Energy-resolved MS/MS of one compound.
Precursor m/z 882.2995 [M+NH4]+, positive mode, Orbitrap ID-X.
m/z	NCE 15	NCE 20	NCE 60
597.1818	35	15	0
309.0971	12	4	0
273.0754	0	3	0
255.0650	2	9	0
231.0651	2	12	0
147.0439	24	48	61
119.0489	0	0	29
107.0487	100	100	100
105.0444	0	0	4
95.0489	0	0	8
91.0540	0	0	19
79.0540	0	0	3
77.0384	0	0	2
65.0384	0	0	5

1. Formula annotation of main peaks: 597.1818 C27H33O15+, 231.0651 C13H11O4+, 147.0439 C9H7O2+, 119.0489 C8H7O+, 107.0487 C7H7O+, 91.0540 C7H7+
2. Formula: C40H48O21
3. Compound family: Organic acids and derivatives > Carboxylic acids and derivatives > Pentacarboxylic acids and derivatives
4. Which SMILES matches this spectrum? CC(C)CC1(C(=O)OCc2ccc(OC3OC(CO)C(O)C(O)C3O)cc2)CC(=O)OC(C(=O)O)CC(=O)OCC2OC(O1)C(OC(=O)C=Cc1ccc(O)cc1)C(O)C2O
